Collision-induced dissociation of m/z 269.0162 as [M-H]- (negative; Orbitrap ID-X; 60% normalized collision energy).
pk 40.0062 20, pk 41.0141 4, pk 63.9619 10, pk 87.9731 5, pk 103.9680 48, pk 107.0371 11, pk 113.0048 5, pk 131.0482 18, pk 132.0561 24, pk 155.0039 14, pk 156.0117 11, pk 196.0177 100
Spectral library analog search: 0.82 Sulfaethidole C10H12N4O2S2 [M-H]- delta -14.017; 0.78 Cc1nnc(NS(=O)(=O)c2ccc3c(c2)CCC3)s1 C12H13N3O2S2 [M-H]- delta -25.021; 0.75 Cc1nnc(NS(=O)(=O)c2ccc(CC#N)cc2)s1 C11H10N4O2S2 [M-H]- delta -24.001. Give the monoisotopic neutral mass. 270.0245. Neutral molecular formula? C9H10N4O2S2. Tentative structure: c1cc(N)ccc1S(=O)(=O)Nc1nnc(C)s1. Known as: sulfamethizole.
